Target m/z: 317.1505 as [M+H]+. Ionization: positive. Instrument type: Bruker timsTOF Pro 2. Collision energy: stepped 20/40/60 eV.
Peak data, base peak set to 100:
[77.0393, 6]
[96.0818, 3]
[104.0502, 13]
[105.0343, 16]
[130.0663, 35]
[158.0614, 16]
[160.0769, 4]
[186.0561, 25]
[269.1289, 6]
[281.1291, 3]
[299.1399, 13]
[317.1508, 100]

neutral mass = 316.1423
neutral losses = H2O (water) to 299.1399
diagnostic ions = 77.0393 = phenyl
formula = C17H20N2O4
smiles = C1N(C(=O)c2oc(-c3ccccc3)nc2C)CCCC1(O)CO
